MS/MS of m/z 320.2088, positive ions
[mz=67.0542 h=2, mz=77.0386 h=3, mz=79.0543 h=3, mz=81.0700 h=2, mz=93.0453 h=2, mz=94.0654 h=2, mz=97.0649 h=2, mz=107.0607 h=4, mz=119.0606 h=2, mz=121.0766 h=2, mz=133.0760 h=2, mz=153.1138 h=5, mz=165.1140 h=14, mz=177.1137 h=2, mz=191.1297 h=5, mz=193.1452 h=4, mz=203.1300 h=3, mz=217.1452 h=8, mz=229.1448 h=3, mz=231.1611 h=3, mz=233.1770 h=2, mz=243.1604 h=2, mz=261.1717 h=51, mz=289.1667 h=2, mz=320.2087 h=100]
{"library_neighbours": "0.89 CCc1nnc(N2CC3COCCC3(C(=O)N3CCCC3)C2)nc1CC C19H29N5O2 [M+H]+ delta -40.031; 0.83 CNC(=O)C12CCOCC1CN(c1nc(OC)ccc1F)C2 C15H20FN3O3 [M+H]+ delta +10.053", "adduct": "[M+H]+", "neutral_mass": "319.2008", "candidate_formulas": "C13H26FN5O3 (-1.4 ppm), C16H25N5O2 (+2.2 ppm), C14H30N3O3P (-3.0 ppm), C16H33NOS2 (+3.7 ppm); 12 CHNOPSFCl formulas within 10 ppm", "formula": "C16H25N5O2", "fragments": "261.1717 C14H21N4O+; 217.1452 C12H17N4+; 203.1300 C11H15N4+; 193.1452 C10H17N4+; 191.1297 C10H15N4+; 165.1140 C8H13N4+; 153.1138 C7H13N4+; 107.0607 C6H7N2+", "smiles": "CCc1nnc(N2CC3COCCC3(C(=O)NC)C2)nc1CC", "instrument": "Bruker timsTOF Pro 2", "collision_energy": "stepped 20/40/60 eV", "ccs": "179.2"}
